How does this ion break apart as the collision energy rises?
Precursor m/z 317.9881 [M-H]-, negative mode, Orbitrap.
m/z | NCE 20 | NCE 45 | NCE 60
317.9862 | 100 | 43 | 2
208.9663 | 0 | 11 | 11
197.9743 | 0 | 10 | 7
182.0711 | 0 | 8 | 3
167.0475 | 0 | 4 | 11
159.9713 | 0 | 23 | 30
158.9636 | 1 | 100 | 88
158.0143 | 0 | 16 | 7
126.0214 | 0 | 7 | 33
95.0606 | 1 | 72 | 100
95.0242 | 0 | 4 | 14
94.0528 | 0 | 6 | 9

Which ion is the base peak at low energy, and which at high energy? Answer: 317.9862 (C11H10Cl2N3O2S-) and 95.0606 (C5H7N2-), respectively.
FRAGMENTS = 159.9713 C6H4Cl2N-; 158.9636 C6H3Cl2N-; 95.0606 C5H7N2-
FORMULA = C11H11Cl2N3O2S
SMILES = Cc1nn(C)cc1S(=O)(=O)Nc1ccc(Cl)c(Cl)c1
